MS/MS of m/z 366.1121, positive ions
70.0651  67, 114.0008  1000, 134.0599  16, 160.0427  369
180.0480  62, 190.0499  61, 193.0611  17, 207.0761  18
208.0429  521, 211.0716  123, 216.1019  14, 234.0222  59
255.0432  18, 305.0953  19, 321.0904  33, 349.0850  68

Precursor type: [M+H]+
What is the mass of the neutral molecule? 365.1045
Top-ranked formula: C16H19N3O5S
Deduce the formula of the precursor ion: C16H20N3O5S+
Chemical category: Organoheterocyclic compounds > Lactams > Beta lactams
Classification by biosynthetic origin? Amino acids and Peptides > β-lactams
functional_groups: carboxylic acid, amide, lactam, phenol, primary amine, thioether, benzene ring
Proposed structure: CC1(C)SC2C(NC(=O)C(N)c3ccc(O)cc3)C(=O)N2C1C(=O)O
Name: amoxicillin
Which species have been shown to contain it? Podophyllum peltatum, Arundo donax
Which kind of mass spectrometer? Orbitrap ID-X
Energy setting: 20% (normalized)
